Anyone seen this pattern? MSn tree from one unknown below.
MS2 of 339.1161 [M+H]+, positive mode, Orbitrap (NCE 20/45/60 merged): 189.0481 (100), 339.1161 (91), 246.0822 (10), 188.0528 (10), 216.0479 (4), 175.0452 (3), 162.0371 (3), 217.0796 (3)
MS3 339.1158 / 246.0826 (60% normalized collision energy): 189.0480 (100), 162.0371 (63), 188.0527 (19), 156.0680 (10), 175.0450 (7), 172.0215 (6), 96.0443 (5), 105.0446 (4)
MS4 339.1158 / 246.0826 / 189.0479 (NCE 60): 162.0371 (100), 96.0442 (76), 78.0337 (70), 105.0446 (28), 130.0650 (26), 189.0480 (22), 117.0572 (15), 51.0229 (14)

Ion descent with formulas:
C19H19N2O2S+, minus C6H5O gives C13H14N2OS+, minus C3H5O gives C10H9N2S+
- Formula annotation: C19H18N2O2S
- Identify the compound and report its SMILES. CC(Oc1ccccc1)C(=O)NCc1ccnc(-c2ccsc2)c1
